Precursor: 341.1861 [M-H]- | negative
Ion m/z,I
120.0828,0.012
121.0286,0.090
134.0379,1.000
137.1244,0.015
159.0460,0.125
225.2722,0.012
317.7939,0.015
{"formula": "C20H26N2O3", "fragments": "134.0379 C8H6O2-, 121.0286 C7H5O2-", "smiles": "C(Cc1ccc(OC)c(OC)c1)C1CCCCN1C(=O)c1ccc[nH]1", "instrument": "Bruker timsTOF Pro 2", "collision_energy": "60 eV", "ccs": "182.9"}
